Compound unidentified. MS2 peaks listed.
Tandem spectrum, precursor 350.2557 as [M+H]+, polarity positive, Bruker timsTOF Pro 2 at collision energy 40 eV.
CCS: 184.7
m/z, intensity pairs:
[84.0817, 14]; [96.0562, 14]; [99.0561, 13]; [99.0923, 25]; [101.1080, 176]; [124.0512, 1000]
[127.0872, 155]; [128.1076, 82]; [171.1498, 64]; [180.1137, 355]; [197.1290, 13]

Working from [M+H]+: M = 350.2557 - 1.0073 = 349.2484 Da.
Mass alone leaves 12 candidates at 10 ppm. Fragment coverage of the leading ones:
C15H32FN5O3 -1.4 ppm, 81%
C18H31N5O2 +1.9 ppm, 100%
C13H32ClN9 +4.3 ppm, 99%
C13H29F2N9 -8.5 ppm, 46%
C16H30F3N5 +8.9 ppm, 99%
Fragment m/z 99.0561 (C4H7N2O+) is derivable from C18H31N5O2 only; C13H32ClN9 lacks the atoms for it.
Result: C18H31N5O2 explains the most MS/MS signal at +1.9 ppm, RDBE 6.
Taking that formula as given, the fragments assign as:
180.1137 C9H14N3O+, loss of C9H18N2O
128.1076 C7H14NO+, loss of C11H18N4O
127.0872 C6H11N2O+, loss of C12H21N3O
124.0512 C5H6N3O+, loss of C13H26N2O
101.1080 C5H13N2+, loss of C13H19N3O2
Solution: N-[1-(butan-2-yl)-5-methyl-1H-pyrazol-3-yl]-4-(2-methylpropanoyl)-1,4-diazepane-1-carboxamide (C18H31N5O2), SMILES CCC(C)n1nc(NC(=O)N2CCCN(C(=O)C(C)C)CC2)cc1C.
